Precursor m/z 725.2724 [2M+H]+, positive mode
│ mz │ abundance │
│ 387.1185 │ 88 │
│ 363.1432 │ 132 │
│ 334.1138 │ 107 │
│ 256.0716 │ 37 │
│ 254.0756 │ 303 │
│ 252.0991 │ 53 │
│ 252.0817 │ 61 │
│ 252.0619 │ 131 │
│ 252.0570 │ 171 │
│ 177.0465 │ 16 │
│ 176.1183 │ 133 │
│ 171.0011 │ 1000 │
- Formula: C18H20ClFN4O
- MS2 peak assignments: 176.1183 C10H14N3+, 171.0011 C8H5ClFO+
- Give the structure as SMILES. Cc1ccc(C(=O)N2CCC(n3ncc4c3CNC4)CC2)c(F)c1Cl
- Instrument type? Bruker timsTOF Pro 2
- Collision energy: 60 eV
- CCS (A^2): 257.7
